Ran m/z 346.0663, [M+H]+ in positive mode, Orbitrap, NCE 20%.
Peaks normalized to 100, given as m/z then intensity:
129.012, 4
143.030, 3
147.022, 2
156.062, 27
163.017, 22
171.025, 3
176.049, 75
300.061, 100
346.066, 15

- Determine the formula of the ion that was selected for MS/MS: C13H14F2N3O4S+
- Suggest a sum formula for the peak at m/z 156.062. C8H8F2N+
- Neutral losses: CH2O2 (formic acid (or H2O + CO)) to 300.061
- Provide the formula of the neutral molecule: C13H13F2N3O4S
- Please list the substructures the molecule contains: carboxylic acid, sulfonamide, benzene ring, imidazole, aryl fluoride
- Any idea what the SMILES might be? CN(C(C(=O)O)c1c(F)cccc1F)S(=O)(=O)c1cn(C)cn1
